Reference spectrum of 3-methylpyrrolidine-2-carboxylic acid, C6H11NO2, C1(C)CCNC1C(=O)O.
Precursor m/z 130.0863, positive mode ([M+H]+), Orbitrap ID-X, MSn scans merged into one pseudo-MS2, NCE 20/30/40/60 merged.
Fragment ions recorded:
tall (> 30 %): [84.0804]
medium (5–30 %): [42.0337 55.0540 67.0539 69.0570 130.0860]
short (≤ 5 %): [68.0492]
